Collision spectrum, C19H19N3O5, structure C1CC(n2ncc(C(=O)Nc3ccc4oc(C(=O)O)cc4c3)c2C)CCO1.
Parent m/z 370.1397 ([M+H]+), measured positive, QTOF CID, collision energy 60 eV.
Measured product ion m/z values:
> 77.040 (2.2)
> 82.029 (4.2)
> 83.061 (6.5)
> 94.065 (3.5)
> 104.050 (3.4)
> 105.034 (5.3)
> 106.065 (12.3)
> 109.040 (100.0)
> 121.041 (5.0)
> 132.046 (3.1)
> 133.053 (2.7)
> 134.061 (2.8)
> 149.023 (2.7)
> 156.046 (2.1)
> 172.039 (4.6)
> 176.035 (9.8)
> 178.053 (3.8)
> 200.034 (6.7)
> 228.029 (7.9)
Ion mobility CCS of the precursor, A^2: 195.8
